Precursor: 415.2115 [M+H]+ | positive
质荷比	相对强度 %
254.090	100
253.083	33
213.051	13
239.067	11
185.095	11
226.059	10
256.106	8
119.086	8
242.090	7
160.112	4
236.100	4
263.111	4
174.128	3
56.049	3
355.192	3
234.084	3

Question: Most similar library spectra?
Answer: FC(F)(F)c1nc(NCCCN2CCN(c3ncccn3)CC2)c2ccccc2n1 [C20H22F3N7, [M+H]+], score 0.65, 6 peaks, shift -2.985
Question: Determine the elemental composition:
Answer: C23H25F3N4
Question: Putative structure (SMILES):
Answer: FC(F)(F)c1c(CN2CCC(c3ccccc3)CC2)ccn2c(CC3CC3)nnc12
Question: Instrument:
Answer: Orbitrap ID-X
Question: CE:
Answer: NCE 45
